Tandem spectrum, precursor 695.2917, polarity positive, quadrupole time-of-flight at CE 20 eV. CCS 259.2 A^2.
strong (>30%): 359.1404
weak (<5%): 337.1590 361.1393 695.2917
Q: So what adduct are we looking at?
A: [2M+Na]+
Q: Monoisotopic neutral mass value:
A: 336.1508
Q: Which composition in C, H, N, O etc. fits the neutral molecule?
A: C17H24N2O3S
